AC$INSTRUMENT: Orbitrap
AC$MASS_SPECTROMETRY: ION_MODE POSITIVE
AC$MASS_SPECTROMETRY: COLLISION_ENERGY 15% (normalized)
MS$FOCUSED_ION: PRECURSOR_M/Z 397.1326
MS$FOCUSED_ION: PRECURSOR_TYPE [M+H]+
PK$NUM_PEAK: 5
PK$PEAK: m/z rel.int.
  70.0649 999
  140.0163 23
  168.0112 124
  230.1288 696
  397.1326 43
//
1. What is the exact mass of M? 396.1256
2. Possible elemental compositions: C11H24Cl2F2N6O3 (-0.4 ppm), C20H20N4O3S (-0.7 ppm), C16H26Cl2F4O2 (+1.8 ppm), C15H24O12 (-3.7 ppm), C11H20F4N4O7 (-3.8 ppm); 80 CHNOPSFCl formulas within 5 ppm
3. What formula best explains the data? C20H20N4O3S
4. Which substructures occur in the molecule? amide; benzene ring; pyrrolidine; thiophene
5. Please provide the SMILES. Cc1cccc(-c2noc(C3CCCN3C(=O)CNC(=O)c3cccs3)n2)c1
6. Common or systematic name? N-(2-{2-[3-(3-METHYLPHENYL)-1,2,4-OXADIAZOL-5-YL]PYRROLIDIN-1-YL}-2-OXOETHYL)THIOPHENE-2-CARBOXAMIDE
